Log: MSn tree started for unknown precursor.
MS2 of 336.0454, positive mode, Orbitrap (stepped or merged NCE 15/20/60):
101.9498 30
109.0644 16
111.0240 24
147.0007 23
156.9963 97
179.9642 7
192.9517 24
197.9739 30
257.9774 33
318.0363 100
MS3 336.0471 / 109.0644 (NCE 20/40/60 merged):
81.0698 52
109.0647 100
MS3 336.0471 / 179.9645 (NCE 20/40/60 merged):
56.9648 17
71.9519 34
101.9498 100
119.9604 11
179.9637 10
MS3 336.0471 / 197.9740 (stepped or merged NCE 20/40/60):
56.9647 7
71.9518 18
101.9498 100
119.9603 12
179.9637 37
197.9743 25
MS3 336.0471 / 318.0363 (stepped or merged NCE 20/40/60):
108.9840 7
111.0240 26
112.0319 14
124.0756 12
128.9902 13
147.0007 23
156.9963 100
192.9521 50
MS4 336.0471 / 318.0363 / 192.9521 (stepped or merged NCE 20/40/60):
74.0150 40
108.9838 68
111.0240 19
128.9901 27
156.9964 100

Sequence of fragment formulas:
C13H16ClFNO4S+, minus C6H7ClFNO3S gives C7H9O+
C13H16ClFNO4S+, minus H2O gives C13H14ClFNO3S+, minus C7H11NO gives C6H3ClFO2S+
What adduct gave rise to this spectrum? [M+H]+
What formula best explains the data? C13H15ClFNO4S
Write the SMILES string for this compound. O=C(O)CCC1CCCN1S(=O)(=O)c1cc(F)ccc1Cl
